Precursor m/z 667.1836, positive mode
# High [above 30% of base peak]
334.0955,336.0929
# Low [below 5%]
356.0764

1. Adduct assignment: [2M+H]+
2. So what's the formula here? C16H16ClN3O3
3. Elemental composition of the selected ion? C32H33Cl2N6O6+
4. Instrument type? Bruker timsTOF Pro 2
5. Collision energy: 20 eV
6. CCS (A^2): 245.1
